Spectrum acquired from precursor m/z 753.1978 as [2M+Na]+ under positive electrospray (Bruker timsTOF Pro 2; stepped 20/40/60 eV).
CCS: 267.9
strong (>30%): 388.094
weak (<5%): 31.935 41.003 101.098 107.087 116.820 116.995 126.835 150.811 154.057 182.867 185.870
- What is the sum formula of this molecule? C16H17ClFN5O2
- Assigned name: N-(1-carbamoylcyclohexyl)-1-(3-chloro-2-fluorophenyl)-1H-1,2,3-triazole-4-carboxamide
- SMILES: NC(=O)C1(NC(=O)c2cn(-c3cccc(Cl)c3F)nn2)CCCCC1
